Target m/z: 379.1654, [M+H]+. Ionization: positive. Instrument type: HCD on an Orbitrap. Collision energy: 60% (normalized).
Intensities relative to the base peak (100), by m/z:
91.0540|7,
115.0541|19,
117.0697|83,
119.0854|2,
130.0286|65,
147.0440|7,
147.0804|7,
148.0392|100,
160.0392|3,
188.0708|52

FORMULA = C22H22N2O4
RDBE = 13
GROUPS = amide; imide; benzene ring
SMILES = CC(C)(C(=O)NCc1cccc2c1CCOC2)N1C(=O)c2ccccc2C1=O
